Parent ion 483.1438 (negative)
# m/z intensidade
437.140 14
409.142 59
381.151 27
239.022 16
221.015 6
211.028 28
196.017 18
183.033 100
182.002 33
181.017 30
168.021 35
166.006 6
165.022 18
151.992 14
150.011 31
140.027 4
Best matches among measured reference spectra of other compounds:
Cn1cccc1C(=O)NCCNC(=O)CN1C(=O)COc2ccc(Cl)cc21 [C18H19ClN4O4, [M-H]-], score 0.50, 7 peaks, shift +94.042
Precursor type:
[M+HCOO]-
From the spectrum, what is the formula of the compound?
C23H23ClN4O3
Detected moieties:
amide; lactam; benzene ring; pyrazole; aryl chloride
Report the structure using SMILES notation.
Cc1nn(Cc2ccccc2)c(C)c1CNC(=O)CN1C(=O)COc2ccc(Cl)cc21
Instrument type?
Bruker timsTOF Pro 2
Which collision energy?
40 eV
Collision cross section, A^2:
209.4
